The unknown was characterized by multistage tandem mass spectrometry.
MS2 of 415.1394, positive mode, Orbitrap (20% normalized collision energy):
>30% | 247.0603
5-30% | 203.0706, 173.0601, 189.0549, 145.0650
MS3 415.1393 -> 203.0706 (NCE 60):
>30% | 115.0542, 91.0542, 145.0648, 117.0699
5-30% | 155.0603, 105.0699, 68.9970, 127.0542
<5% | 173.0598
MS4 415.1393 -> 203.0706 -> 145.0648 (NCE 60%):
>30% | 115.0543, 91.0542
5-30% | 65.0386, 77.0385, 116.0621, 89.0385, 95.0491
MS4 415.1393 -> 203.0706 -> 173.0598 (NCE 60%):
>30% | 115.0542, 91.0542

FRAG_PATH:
C22H23O8+ -(C10H12O5)-> C12H11O3+ -(C2H2O2)-> C10H9O+
C22H23O8+ -(C10H12O5)-> C12H11O3+ -(CH2O)-> C11H9O2+
1. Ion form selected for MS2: [M+H]+
2. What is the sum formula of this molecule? C22H22O8
3. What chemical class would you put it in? Lignan lactones
4. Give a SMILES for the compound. COc1cc(C2c3cc4c(c(O)c3CC3COC(=O)C32)OCO4)cc(OC)c1OC
5. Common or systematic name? beta-Peltatin
6. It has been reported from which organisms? Podophyllum peltatum, Sinopodophyllum hexandrum, Linum flavum and 29 more
